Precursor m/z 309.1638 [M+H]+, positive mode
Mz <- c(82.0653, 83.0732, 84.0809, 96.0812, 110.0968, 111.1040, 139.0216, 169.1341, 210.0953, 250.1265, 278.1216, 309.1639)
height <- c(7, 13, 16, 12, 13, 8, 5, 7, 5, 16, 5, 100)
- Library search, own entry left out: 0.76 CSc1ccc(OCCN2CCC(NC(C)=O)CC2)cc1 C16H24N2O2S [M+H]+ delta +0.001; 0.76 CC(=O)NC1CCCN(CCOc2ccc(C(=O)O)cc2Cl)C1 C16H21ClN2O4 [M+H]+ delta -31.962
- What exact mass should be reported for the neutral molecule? 308.1558
- Molecular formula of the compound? C16H24N2O2S
- Calc. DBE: 6
- Connectivity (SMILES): CNC(=O)C1CCCN(CCOc2ccc(SC)cc2)C1
- Instrument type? Bruker timsTOF Pro 2
- Collision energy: 20/40/60 eV combined
- CCS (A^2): 179.2
